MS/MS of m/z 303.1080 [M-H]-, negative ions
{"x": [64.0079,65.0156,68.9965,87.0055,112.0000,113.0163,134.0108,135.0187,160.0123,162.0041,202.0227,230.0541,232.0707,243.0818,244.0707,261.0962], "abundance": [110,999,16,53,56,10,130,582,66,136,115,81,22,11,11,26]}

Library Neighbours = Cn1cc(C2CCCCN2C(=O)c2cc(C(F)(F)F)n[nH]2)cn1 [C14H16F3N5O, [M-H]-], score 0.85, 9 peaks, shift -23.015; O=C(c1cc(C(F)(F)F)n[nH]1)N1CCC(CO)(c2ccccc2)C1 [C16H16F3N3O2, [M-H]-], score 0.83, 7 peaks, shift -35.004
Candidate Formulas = C12H15F3N4O2 (+1.9 ppm), C15H14F2N4O (+5.6 ppm), C14H16N4O4 (-6.2 ppm), C12H21ClN4OS (+9.3 ppm); 42 CHNOPSFCl formulas within 10 ppm
Formula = C12H15F3N4O2
Precursor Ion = C12H14F3N4O2-
Fragments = 230.0541 C9H7F3N3O-; 162.0041 C5HF3N2O-; 160.0123 C5HF3N3-; 135.0187 C4H2F3N2-; 134.0108 C4HF3N2-
Groups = amide; pyrrolidine; pyrazole; trifluoromethyl
Smiles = N(CC1CCCN1C(=O)c1cc(C(F)(F)F)n[nH]1)C(C)=O
Instrument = Bruker timsTOF Pro 2
Collision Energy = 60 eV
Ccs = 164.7
